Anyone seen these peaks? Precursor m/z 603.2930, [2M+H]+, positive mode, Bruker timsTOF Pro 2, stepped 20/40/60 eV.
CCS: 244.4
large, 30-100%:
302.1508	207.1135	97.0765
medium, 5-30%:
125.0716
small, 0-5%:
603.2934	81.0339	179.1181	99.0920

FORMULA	C16H19N3O3
FRAGMENTS	302.1508 C16H20N3O3+, 207.1135 C11H15N2O2+, 125.0716 C6H9N2O+, 97.0765 C5H9N2+
SMILES	c1cc(C(=O)N2CCNC(C)C2)oc1Cn1ccccc1=O
